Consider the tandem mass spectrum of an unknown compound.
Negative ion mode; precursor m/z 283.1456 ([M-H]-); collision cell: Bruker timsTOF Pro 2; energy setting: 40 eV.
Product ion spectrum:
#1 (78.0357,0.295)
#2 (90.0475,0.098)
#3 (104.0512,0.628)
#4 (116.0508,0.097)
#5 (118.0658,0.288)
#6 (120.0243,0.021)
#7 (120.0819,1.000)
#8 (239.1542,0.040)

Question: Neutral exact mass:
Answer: 284.1525
Question: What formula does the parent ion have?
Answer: C17H19N2O2-
Question: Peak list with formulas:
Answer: 120.0819 C8H10N-, 118.0658 C8H8N-, 104.0512 C7H6N-, 90.0475 C7H6-, 78.0357 C5H4N-
Question: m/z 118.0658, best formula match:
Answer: C8H8N-
Question: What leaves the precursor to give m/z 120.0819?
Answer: C9H9NO2
Question: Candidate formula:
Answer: C17H20N2O2
Question: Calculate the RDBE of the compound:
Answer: 9
Question: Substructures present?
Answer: carboxylic acid; tertiary amine; benzene ring; pyridine
Question: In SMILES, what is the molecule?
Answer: CCC(c1ccncc1)N(C)Cc1cccc(C(=O)O)c1
Question: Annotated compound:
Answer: 3-({methyl[1-(pyridin-4-yl)propyl]amino}methyl)benzoic acid
